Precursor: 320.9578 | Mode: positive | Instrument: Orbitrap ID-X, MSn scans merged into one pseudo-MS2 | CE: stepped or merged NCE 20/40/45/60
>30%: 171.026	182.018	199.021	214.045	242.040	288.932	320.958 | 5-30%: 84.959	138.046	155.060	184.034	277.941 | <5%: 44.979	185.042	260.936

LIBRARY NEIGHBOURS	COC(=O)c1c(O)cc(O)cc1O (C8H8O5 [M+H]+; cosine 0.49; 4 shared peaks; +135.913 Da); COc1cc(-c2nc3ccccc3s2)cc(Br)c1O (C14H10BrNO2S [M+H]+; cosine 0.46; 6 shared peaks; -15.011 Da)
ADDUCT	[M+H]+
FORMULA	C14H9BrO2S
FRAGMENTS	242.040 C14H10O2S+; 214.045 C13H10OS+; 182.018 C12H6S+
SMILES	COc1cc2ccccc2c(=O)c2cc(Br)sc12
